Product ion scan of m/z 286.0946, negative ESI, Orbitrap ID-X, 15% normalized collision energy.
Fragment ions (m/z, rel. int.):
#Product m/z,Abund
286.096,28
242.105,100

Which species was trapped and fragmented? [M-H]-. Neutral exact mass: 287.1018. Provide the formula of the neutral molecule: C13H13N5O3. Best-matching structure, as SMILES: Cc1nnc(NC(=O)c2ccc(C(=O)O)nc2)n1C1CC1.
